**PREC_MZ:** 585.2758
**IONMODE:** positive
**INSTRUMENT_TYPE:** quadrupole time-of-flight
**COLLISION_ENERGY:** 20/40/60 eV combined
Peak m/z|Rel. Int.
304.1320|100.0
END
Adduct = [2M+Na]+
Formula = C15H20FNO3
Fragments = 304.1320 C15H20FNNaO3+
